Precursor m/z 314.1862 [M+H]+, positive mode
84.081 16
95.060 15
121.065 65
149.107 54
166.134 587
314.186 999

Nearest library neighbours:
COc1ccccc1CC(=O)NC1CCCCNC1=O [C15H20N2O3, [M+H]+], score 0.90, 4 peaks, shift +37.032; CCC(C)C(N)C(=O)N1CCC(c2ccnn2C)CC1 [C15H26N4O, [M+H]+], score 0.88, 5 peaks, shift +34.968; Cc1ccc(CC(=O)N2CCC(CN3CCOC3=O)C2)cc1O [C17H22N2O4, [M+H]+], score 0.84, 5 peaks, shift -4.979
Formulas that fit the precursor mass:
C18H23N3O2 (-0.3 ppm), C9H25FN7O2P (-0.7 ppm), C10H25ClFN7O (-1.2 ppm), C13H26F3N3S (-3.3 ppm); 13 CHNOPSFCl formulas within 5 ppm
Write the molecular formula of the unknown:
C18H23N3O2
Annotated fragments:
166.134 C9H16N3+; 149.107 C9H13N2+; 121.065 C8H9O+
Enter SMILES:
O(C)c1ccc(CC(=O)N2CCCC(c3cnn(C)c3)C2)cc1
Which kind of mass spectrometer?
Orbitrap ID-X
Energy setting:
NCE 20
